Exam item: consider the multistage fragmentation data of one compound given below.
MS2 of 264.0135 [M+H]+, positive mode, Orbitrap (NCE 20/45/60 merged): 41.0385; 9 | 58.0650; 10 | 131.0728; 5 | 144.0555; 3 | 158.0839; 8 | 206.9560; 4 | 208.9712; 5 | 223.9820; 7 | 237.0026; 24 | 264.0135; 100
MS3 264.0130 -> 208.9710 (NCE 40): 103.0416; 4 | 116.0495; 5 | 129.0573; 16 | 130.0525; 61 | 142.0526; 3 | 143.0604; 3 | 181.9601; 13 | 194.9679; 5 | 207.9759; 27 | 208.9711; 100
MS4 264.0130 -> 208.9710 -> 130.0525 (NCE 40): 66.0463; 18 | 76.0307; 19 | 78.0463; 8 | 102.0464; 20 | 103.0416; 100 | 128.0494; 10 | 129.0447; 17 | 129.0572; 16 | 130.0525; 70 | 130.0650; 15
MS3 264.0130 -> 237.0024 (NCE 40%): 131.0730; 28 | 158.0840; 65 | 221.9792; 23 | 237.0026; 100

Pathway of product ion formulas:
C11H11BrN3+ -(C3H5N)-> C8H6BrN2+ -(Br)-> C8H6N2+
C11H11BrN3+ -(CHN)-> C10H10BrN2+
1. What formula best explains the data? C11H10BrN3
2. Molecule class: Benzodiazines
3. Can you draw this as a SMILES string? C=CCNc1ncnc2ccc(Br)cc12
4. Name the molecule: SMER28
